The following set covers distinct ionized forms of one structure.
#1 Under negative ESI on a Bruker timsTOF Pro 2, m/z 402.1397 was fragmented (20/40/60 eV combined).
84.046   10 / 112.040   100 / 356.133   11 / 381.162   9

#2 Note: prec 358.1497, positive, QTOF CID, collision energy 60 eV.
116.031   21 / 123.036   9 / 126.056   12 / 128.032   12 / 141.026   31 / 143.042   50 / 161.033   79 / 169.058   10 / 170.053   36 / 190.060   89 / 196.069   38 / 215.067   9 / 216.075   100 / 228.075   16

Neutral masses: 357.1415 from 402.1397 as [M+HCOO]-, 357.1424 from 358.1497 as [M+H]+.
{"formula": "C15H18F3N5O2", "fragments": "from the [M+H]+ precursor, 216.075 C9H9F3N3+, 190.060 C7H7F3N3+, 170.053 C7H6F2N3+, 161.033 C6H4F3N2+, 143.042 C6H5F2N2+", "smiles": "CNC(=O)C1CC(=O)N(C2CN(c3nc(C)cc(C(F)(F)F)n3)C2)C1", "name": "N-methyl-1-{1-[4-methyl-6-(trifluoromethyl)pyrimidin-2-yl]azetidin-3-yl}-5-oxopyrrolidine-3-carboxamide"}
